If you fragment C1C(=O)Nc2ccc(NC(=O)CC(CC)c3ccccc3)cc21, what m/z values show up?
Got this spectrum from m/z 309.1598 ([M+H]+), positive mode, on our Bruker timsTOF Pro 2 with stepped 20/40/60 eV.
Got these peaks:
91.055 94
92.050 3
119.062 3
119.086 21
121.077 14
147.056 23
149.072 30
175.052 3
191.081 7
231.113 7
309.160 100
CCS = 179.1
